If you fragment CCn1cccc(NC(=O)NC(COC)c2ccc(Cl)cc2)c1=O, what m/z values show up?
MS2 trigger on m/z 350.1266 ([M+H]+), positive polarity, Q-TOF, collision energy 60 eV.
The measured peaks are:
m/z 81.046=18 / 91.030=14 / 91.055=11 / 93.045=98 / 94.066=5 / 101.039=8 / 102.047=15 / 103.055=9 / 105.070=8 / 109.040=22 / 110.048=16 / 111.056=93 / 119.025=41 / 121.077=5 / 134.073=12 / 137.016=22 / 137.035=100 / 139.087=71 / 165.067=18.
CCS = 184.1
